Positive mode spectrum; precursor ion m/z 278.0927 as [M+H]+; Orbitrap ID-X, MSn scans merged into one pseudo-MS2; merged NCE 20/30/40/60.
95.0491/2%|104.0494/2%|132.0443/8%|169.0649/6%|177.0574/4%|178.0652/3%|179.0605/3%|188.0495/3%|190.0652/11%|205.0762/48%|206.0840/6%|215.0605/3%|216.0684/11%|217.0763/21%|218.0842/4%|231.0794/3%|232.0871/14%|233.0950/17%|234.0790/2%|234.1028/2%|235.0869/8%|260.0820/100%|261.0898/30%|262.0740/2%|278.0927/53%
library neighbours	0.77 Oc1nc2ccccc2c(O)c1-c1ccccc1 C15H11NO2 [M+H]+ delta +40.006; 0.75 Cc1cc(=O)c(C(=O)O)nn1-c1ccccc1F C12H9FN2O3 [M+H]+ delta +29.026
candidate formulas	C8H13ClFN7O (0.0 ppm), C7H13FN7O2P (+0.7 ppm), C16H11N3O2 (+1.1 ppm); 16 CHNOPSFCl formulas within 5 ppm
formula	C16H11N3O2
fragments	261.0898 C16H11N3O+, 260.0820 C16H10N3O+, 217.0763 C15H9N2+
rdbe	13
smiles	O=Nc1c(-c2c(O)[nH]c3ccccc23)[nH]c2ccccc12
name	INDIRUBIN-3'-MONOXIME
